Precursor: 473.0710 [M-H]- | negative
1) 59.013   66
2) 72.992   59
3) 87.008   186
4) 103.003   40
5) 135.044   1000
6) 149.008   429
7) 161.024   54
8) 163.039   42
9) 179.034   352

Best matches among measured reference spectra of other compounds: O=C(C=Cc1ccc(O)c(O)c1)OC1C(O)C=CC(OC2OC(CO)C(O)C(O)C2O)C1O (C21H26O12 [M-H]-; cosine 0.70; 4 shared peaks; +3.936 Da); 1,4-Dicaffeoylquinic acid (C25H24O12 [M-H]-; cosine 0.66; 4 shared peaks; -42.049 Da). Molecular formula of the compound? C22H18O12. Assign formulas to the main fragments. 179.034 C9H7O4-; 149.008 C4H5O6-; 135.044 C8H7O2-; 87.008 C3H3O3-; 59.013 C2H3O2-. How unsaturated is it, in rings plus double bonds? 14. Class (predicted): Tetracarboxylic acids and derivatives. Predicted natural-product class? Shikimates and Phenylpropanoids > Phenylpropanoids (C6-C3). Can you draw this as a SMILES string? O=C(C=Cc1ccc(O)c(O)c1)OC(C(=O)O)C(OC(=O)C=Cc1ccc(O)c(O)c1)C(=O)O. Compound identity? Chicoric acid. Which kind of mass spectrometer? Orbitrap ID-X. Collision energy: 60% (normalized).
